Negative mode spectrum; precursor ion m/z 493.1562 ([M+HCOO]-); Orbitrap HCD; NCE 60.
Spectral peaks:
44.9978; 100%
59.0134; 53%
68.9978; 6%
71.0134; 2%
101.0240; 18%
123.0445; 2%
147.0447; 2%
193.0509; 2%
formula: C19H28O12
np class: Terpenoids / Monoterpenoids / Iridoids monoterpenoids
smiles: COC(=O)C1=COC(OC2OC(CO)C(O)C(O)C2O)C2C1C(O)CC2(C)OC(C)=O
main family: Lamiaceae
